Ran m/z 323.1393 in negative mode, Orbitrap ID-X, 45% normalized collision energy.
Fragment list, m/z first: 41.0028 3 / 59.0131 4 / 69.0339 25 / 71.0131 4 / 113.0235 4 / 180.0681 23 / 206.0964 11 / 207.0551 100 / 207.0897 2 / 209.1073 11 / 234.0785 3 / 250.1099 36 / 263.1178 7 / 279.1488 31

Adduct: [M-H]-
Neutral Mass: 324.1474
Candidate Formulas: C17H22F2N2S (-1.9 ppm), C11H21F5N2O3 (-2.0 ppm), C19H20N2O3 (-2.5 ppm); 22 CHNOPSFCl formulas within 5 ppm
Formula: C19H20N2O3
Fragments: 279.1488 C18H19N2O-, 250.1099 C16H14N2O-, 209.1073 C14H13N2-, 207.0551 C13H7N2O-, 69.0339 C4H5O-
Neutral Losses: CO2 (carbon dioxide) to 279.1488
Smiles: CCn1c2ccccc2c2cc(NC(=O)CCCC(=O)O)ccc21
Name: 5-[(9-ethyl-9H-carbazol-3-yl)amino]-5-oxopentanoic acid
